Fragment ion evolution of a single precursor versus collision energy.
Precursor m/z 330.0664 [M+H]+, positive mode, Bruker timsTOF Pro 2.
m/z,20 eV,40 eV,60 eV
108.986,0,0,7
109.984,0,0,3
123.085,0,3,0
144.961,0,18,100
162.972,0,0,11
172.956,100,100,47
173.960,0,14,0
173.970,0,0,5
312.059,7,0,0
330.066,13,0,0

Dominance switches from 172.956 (C7H3Cl2O+) to 144.961 (C6H3Cl2+) across the collision energy range.
fragments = 172.956 C7H3Cl2O+; 144.961 C6H3Cl2+
formula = C15H17Cl2NO3
smiles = O=C(O)CCC1CCCN(C(=O)c2ccc(Cl)cc2Cl)C1
name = 3-[1-(2,4-dichlorobenzoyl)piperidin-3-yl]propanoic acid
